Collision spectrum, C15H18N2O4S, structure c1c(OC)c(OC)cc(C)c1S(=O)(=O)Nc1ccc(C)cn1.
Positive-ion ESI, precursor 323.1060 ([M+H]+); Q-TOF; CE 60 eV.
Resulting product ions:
(108.064, 100)
(121.029, 95)
(107.061, 75) C6H7N2+
(80.051, 75) C5H6N+
(109.067, 70)
(78.048, 46)
(107.050, 41) C7H7O+
(136.052, 39) C8H8O2+
(91.055, 39) C7H7+
(79.056, 34)
(211.087, 34)
(93.034, 28)
(137.059, 24) C8H9O2+
(94.042, 21)
(77.039, 18) C6H5+
(81.071, 13)
CCS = 177.3
